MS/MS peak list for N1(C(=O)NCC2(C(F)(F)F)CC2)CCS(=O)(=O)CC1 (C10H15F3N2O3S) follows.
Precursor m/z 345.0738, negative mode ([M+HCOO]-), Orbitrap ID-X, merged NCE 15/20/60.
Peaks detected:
major (over 30%): 63.9623 [O2S-] / 134.0279 [C4H8NO2S-] / 299.0683 [C10H14F3N2O3S-]
moderate (5 to 30%): 44.9979 / 64.9702 [HO2S-]
minor (up to 5%): 41.9984 [CNO-] / 70.0662 [C4H8N-]
